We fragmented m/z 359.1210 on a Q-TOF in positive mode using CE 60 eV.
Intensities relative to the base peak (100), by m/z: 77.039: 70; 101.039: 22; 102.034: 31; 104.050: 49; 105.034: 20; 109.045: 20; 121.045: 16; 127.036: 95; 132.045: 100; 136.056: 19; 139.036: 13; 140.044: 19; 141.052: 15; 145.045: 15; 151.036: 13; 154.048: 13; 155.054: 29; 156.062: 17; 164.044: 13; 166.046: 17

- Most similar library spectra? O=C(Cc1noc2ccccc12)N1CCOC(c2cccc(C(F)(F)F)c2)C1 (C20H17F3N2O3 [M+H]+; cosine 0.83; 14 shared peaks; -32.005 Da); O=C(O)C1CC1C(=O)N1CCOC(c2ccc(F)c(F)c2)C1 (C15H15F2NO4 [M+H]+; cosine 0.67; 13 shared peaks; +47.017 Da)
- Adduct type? [M+H]+
- Which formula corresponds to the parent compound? C19H16F2N2O3
- Formula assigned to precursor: C19H17F2N2O3+
- Key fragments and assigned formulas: 155.054 C8H7F2N+, 132.045 C8H6NO+, 127.036 C7H5F2+, 105.034 C7H5O+, 104.050 C7H6N+, 102.034 C7H4N+, 101.039 C8H5+, 77.039 C6H5+
- Proposed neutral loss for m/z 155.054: C11H10NO3
- What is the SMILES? C1CN(C(=O)Cc2noc3ccccc23)CC(c2ccc(F)cc2F)O1
